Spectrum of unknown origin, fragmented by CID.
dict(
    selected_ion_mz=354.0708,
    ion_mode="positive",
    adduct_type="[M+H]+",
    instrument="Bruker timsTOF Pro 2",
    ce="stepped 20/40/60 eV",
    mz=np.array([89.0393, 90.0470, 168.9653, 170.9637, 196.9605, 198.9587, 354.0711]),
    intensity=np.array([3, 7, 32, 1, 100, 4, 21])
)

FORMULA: C16H20BrNO3
SMILES: Cc1cc(Br)ccc1C(=O)N1CCCC(CCC(=O)O)C1
NAME: 3-[1-(4-bromo-2-methylbenzoyl)piperidin-3-yl]propanoic acid
